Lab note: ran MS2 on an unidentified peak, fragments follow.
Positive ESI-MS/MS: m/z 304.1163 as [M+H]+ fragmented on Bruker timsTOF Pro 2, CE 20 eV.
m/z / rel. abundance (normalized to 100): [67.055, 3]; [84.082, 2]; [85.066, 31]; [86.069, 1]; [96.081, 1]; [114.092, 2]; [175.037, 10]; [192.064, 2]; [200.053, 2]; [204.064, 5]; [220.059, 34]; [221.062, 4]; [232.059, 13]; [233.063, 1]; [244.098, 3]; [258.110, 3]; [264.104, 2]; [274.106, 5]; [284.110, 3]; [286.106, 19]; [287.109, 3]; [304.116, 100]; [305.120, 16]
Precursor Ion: C14H17F3NO3+
Fragments: 286.106 C14H15F3NO2+, 274.106 C13H15F3NO2+, 244.098 C14H14NO3+, 232.059 C10H9F3NO2+, 220.059 C9H9F3NO2+, 204.064 C9H9F3NO+, 175.037 C8H6F3O+, 85.066 C5H9O+
Neutral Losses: H2O (water) to 286.106, CH2O (formaldehyde) to 274.106
Formula: C14H16F3NO3
Groups: amide; benzene ring; trifluoromethyl
Smiles: c1ccc(C(F)(F)F)cc1OCC(=O)NCC1CCCO1
